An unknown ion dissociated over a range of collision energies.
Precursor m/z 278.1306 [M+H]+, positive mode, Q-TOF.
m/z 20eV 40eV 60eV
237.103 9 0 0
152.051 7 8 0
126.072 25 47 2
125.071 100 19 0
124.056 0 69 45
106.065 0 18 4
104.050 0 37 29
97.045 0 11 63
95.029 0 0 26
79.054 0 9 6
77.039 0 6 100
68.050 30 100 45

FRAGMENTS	126.072 C7H9FN+; 125.071 C6H9N2O+; 124.056 C7H7FN+; 106.065 C7H8N+; 97.045 C6H6F+; 95.029 C6H4F+; 68.050 C4H6N+
FORMULA	C14H16FN3O2
SMILES	Cc1cccc(NC(=O)C(=O)N(C)C(C)CC#N)c1F
